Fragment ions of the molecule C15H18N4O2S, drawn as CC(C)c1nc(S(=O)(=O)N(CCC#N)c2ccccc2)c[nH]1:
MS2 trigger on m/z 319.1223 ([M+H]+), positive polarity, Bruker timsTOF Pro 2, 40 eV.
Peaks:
| m/z | rel. int. | ion |
|---|---|---|
| 70.066 | 46 |  |
| 77.040 | 27 | C6H5+ |
| 106.066 | 999 | C7H8N+ |
| 109.077 | 37 | C6H9N2+ |
| 110.084 | 63 | C6H10N2+ |
| 123.092 | 47 |  |
| 129.049 | 27 | C5H9N2S+ |
| 146.085 | 30 | C9H10N2+ |
| 173.039 | 69 |  |
